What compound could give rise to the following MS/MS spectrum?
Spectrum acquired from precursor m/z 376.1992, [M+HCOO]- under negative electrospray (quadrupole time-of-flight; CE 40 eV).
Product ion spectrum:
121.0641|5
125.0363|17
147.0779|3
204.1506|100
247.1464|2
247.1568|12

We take [M+HCOO]-, so the intact neutral weighs 376.1992 - 44.9982 = 331.2010 Da.
formula_candidates=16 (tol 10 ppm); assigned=C17H25N5O2; error=+0.5 ppm; rdbe=8
Fragment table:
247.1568 C13H19N4O-, loss of C5H7NO3
204.1506 C12H18N3-, loss of C6H8N2O4
125.0363 C5H5N2O2-, loss of C13H21N3O2
The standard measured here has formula C17H25N5O2 and structure Cc1cc(NC(=O)NC2CNC(=O)C2)cnc1N1CCCCC1C.
